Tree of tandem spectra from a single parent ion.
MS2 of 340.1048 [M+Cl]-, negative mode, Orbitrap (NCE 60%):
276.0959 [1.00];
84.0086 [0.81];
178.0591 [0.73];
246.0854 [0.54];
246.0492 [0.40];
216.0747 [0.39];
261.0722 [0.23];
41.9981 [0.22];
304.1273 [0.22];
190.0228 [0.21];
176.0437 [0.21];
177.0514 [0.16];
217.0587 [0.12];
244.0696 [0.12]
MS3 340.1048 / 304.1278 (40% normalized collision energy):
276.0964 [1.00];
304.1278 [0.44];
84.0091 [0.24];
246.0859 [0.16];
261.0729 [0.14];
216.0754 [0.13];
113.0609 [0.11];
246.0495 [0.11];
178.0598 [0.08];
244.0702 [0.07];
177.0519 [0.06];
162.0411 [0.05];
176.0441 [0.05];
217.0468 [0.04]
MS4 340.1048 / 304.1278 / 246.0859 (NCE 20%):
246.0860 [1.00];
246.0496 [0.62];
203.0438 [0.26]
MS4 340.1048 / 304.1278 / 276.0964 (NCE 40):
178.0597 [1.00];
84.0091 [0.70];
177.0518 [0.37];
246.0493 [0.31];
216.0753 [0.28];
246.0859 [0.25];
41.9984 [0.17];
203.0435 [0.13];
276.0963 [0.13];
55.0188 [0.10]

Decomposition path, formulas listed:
C13H18ClF3N3O2-, minus ClH gives C13H17F3N3O2-, minus C3H6O gives C10H11F3N3O-
C13H18ClF3N3O2-, minus ClH gives C13H17F3N3O2-, minus C2H4 gives C11H13F3N3O2-
FORMULA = C13H18F3N3O2
SMILES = COCC1(C(=O)Nc2c(C)c(C(F)(F)F)nn2C)CCC1
